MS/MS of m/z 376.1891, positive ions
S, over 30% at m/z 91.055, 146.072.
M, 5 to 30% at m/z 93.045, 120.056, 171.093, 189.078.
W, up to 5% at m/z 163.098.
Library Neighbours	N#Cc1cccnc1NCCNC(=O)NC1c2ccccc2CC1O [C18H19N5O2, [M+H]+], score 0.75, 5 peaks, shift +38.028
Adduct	[M+H]+
Formula	C20H21N7O
Fragments	189.078 C9H9N4O+; 171.093 C11H11N2+; 146.072 C8H8N3+; 120.056 C6H6N3+; 91.055 C7H7+
Name	1-({4-[(1H-imidazol-1-yl)methyl]phenyl}methyl)-3-(1-{[1,2,4]triazolo[4,3-a]pyridin-3-yl}ethyl)urea
Smiles	c1(CNC(=O)NC(C)c2nnc3ccccn23)ccc(Cn2ccnc2)cc1
Instrument	Bruker timsTOF Pro 2
Collision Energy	40 eV
Ccs	177.5
